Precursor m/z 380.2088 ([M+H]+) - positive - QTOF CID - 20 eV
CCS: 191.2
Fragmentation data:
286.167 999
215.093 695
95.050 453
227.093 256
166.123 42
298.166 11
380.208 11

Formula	C21H25N5O2
Groups	tertiary amine, benzene ring, furan, pyrimidine
Smiles	Cc1ccc2c(c1)c(=O)n(C)c1nnc(CN(Cc3ccc(C)o3)C(C)C)n21
